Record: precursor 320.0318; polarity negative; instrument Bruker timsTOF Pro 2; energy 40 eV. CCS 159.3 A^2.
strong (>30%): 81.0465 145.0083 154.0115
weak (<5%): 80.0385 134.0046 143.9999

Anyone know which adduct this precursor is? [M-H]-. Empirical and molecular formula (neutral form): C11H10F3N3O3S. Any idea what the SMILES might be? c1(S(=O)(=O)Nc2cc(C(F)(F)F)ccc2O)cn[nH]c1C. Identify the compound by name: N-[2-hydroxy-5-(trifluoromethyl)phenyl]-5-methyl-1H-pyrazole-4-sulfonamide.
